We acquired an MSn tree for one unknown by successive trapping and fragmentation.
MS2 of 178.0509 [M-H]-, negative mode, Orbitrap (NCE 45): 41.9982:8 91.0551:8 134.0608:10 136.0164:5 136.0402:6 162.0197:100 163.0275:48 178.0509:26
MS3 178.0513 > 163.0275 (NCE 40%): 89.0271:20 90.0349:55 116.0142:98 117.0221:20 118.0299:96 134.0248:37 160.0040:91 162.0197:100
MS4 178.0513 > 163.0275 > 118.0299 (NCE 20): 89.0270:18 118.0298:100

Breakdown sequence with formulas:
C9H8NO3- -(CH3)-> C8H5NO3- -(CHO2)-> C7H4NO-
Q: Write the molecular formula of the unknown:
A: C9H9NO3
Q: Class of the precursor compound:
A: Isoindoles and derivatives / Isoindoles
Q: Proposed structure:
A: O=C1NC(C)c2c(O)cc(O)cc21
